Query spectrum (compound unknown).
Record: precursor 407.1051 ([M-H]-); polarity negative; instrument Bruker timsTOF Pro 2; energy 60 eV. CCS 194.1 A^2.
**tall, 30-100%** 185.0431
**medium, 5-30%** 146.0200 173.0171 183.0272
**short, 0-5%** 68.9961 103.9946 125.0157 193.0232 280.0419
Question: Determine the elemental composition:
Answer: C20H19F3N2O2S
Question: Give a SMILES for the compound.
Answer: O=C(NCC(F)(F)F)C1CCCN1C(=O)c1cc2c(s1)-c1ccccc1CC2
Question: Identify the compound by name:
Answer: 1-{4H,5H-naphtho[1,2-b]thiophene-2-carbonyl}-N-(2,2,2-trifluoroethyl)pyrrolidine-2-carboxamide
